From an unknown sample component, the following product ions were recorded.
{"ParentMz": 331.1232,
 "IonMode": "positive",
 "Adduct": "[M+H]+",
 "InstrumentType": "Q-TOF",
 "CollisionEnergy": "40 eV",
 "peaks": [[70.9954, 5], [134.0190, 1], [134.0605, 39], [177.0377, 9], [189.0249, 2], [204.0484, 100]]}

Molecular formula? C16H18N4O2S. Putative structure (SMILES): COc1ccc(-c2nc(CN(C)Cc3noc(C)n3)cs2)cc1.
